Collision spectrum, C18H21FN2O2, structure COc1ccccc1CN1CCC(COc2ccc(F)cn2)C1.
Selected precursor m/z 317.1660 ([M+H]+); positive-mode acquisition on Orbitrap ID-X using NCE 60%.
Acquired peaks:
91.0544/100 (C7H7+)
93.0701/25 (C7H9+)
107.0494/7 (C7H7O+)
109.0651/22 (C7H9O+)
119.0608/13
121.0653/63 (C8H9O+)
